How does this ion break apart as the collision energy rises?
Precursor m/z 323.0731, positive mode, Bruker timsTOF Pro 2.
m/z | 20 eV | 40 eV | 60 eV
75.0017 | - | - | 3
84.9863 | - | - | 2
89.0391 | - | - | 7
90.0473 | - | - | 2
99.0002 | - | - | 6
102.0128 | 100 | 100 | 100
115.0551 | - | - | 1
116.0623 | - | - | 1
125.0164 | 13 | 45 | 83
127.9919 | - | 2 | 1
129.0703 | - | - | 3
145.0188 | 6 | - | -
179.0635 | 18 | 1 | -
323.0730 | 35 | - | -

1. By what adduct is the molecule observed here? [M+H]+
2. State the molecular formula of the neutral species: C14H15ClN4OS
3. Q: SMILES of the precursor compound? O=C(Nc1nncs1)NC(c1ccc(Cl)cc1)C1CCC1
